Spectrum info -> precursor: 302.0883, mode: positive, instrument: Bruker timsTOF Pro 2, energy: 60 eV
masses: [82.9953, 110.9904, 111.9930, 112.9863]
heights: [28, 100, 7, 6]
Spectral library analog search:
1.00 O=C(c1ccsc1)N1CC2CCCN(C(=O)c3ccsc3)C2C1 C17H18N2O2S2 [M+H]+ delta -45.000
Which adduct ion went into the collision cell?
[M+H]+
Empirical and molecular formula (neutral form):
C13H19NO3S2
Fragment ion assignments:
110.9904 C5H3OS+, 82.9953 C4H3S+
Deduced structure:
CN(C(=O)c1ccsc1)C1CCCCC1S(C)(=O)=O
